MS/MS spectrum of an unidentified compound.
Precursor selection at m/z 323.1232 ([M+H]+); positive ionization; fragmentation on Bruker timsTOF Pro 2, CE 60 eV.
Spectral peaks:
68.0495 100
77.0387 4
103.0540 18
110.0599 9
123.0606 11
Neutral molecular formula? C16H19FN2O2S
Which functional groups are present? amide; thioether; benzene ring; aryl fluoride
Inferred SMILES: Cc1noc(C)c1CSCC(=O)NCCc1ccc(F)cc1
